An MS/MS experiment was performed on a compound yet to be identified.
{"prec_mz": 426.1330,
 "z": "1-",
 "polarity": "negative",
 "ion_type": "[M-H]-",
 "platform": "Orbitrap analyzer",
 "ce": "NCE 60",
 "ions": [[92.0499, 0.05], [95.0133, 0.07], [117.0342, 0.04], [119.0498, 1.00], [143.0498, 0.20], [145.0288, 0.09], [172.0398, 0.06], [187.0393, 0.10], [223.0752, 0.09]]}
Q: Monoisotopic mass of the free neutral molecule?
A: 427.1420
Q: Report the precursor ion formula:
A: C26H20NO5-
Q: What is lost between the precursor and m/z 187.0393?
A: C15H13NO2
Q: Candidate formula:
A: C26H21NO5
Q: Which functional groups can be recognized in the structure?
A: amide, ketone, phenol, benzene ring
Q: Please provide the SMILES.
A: O=C(C=Cc1ccc(O)cc1)C(C(=O)C=Cc1ccc(O)cc1)C(=O)Nc1ccccc1
Q: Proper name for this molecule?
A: CMC2.24
